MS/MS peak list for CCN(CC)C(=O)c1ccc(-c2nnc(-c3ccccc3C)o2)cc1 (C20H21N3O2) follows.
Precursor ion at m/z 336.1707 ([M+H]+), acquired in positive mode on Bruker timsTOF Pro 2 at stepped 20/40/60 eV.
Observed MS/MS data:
{90.0340, 35}
{91.0544, 20}
{118.0291, 12}
{119.0493, 22}
{146.0246, 39}
{178.0781, 13}
{263.0823, 31}
{336.1719, 100}
Collision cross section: 191.2
